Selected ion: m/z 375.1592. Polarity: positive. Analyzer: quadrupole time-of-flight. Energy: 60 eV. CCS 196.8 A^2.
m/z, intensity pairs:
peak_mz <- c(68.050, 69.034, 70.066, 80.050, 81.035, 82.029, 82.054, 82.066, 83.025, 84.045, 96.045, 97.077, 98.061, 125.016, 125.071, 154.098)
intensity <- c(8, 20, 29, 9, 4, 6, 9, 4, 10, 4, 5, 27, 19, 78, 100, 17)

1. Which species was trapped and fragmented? [M+H]+
2. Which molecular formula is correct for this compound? C19H23ClN4O2
3. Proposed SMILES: Cc1noc(C2CCN(C(=O)NC3CCC(c4ccc(Cl)cc4)C3)C2)n1
